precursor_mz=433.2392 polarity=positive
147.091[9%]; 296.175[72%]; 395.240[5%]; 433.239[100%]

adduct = [M+H]+
candidate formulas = C26H29FN4O (-1.4 ppm), C20H34ClF5N2 (-2.6 ppm), C21H32N6O2S (+2.7 ppm), C17H32N6O7 (-3.1 ppm), C17H38ClFN4O3S (-4.2 ppm); 52 CHNOPSFCl formulas within 5 ppm
formula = C26H29FN4O
fragments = 296.175 C18H22N3O+; 147.091 C9H11N2+
rdbe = 14
groups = amide, aniline nitrogen, benzene ring, pyridine, piperazine, aryl fluoride
smiles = O=C(NC1CCCCC1)c1ccc2ccnc(N3CCN(c4ccccc4F)CC3)c2c1
instrument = Orbitrap ID-X
collision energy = 30% (normalized)
